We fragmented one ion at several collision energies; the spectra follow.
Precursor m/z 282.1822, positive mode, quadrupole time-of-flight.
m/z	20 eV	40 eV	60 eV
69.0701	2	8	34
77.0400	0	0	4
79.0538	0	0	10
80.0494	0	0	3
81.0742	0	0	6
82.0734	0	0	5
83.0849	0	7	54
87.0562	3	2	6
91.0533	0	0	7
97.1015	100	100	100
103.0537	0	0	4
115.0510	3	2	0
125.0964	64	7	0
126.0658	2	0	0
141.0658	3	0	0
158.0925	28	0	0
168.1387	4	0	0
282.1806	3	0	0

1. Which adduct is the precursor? [M+H]+
2. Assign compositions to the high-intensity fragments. 158.0925 C6H12N3O2+; 125.0964 C8H13O+; 97.1015 C7H13+; 83.0849 C6H11+; 69.0701 C5H9+
3. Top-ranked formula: C14H23N3O3
4. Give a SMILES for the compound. COCc1noc(C(C)NC(=O)CC2CCCCC2)n1
